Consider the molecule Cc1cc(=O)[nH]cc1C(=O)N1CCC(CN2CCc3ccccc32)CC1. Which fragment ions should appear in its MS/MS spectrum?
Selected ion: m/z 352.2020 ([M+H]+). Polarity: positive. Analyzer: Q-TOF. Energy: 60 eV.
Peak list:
[136.040=1.00; 132.082=0.05; 118.066=0.14; 118.029=0.07; 108.045=0.13; 98.098=0.55; 93.035=0.03; 81.035=0.04; 80.051=0.14]
CCS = 189.7
